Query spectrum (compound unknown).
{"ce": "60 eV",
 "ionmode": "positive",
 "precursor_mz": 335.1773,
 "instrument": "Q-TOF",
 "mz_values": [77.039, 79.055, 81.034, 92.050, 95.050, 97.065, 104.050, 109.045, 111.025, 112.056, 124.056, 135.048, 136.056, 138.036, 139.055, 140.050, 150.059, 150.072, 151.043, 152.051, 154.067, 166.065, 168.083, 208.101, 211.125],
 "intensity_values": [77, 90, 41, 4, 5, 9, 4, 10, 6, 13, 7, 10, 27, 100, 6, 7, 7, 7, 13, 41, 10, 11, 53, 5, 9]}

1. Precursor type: [M+H]+
2. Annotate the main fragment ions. 168.083 C9H11FNO+; 152.051 C8H7FNO+; 138.036 C7H5FNO+; 136.056 C8H7FN+; 112.056 C6H7FN+
3. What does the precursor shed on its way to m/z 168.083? C9H13NO2
4. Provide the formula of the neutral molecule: C18H23FN2O3
5. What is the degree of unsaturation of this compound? 8
6. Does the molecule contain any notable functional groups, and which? amide; methoxy; aniline nitrogen; benzene ring; piperazine; aryl fluoride
7. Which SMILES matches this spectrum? COc1cc(F)ccc1N1CCN(C(=O)C2CC3CCC2O3)CC1
